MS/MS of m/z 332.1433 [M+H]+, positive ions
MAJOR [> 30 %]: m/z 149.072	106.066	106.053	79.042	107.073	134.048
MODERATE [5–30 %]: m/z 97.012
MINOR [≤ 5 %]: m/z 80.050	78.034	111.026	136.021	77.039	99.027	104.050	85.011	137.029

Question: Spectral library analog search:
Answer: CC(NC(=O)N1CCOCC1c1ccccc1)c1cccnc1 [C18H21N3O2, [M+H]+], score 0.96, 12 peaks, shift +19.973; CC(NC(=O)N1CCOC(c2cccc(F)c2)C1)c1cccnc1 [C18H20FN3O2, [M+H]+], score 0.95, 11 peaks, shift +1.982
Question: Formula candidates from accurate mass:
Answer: C17H21N3O2S (+1.7 ppm), C14H19F2N3O4 (+5.0 ppm), C9H26ClN7S2 (-5.9 ppm), C13H27ClFNO3S (-7.2 ppm); 53 CHNOPSFCl formulas within 10 ppm
Question: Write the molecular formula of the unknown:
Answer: C17H21N3O2S
Question: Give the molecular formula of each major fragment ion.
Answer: 149.072 C8H9N2O+, 106.066 C7H8N+, 106.053 C6H6N2+
Question: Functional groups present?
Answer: urea, pyridine, morpholine, thiophene
Question: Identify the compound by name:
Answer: 2-methyl-N-[1-(pyridin-3-yl)ethyl]-6-(thiophen-3-yl)morpholine-4-carboxamide
Question: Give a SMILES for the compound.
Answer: CC1CN(C(=O)NC(C)c2cccnc2)CC(c2ccsc2)O1
Question: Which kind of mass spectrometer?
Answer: Bruker timsTOF Pro 2
Question: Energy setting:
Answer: 60 eV
Question: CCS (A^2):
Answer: 180.3
